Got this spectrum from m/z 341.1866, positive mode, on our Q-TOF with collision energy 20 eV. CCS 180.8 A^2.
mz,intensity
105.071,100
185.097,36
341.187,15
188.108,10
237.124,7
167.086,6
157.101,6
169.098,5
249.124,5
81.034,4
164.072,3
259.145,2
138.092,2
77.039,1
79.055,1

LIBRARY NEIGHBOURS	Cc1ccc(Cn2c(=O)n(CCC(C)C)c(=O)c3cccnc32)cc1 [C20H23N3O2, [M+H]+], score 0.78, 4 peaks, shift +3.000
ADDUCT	[M+H]+
CANDIDATE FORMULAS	C20H24N2O3 (+1.9 ppm), C10H22F2N8O3 (+3.0 ppm), C14H26F2N2O5 (-4.9 ppm), C15H30FO5P (-6.4 ppm), C20H27ClF2 (+7.0 ppm); 41 CHNOPSFCl formulas within 10 ppm
FORMULA	C20H24N2O3
PRECURSOR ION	C20H25N2O3+
FRAGMENTS	237.124 C12H17N2O3+, 188.108 C12H14NO+, 105.071 C8H9+
SMILES	CCN(Cc1ccoc1)C(=O)C1CCC(=O)N1Cc1ccc(C)cc1
